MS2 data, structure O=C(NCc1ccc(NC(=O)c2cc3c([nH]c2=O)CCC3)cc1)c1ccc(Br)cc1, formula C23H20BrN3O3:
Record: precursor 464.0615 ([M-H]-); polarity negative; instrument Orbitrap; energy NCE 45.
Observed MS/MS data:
41.998 ... 23 CNO-
89.024 ... 5
197.956 ... 100 C7H5BrNO-
253.099 ... 5 C15H13N2O2-
265.099 ... 11 C16H13N2O2-
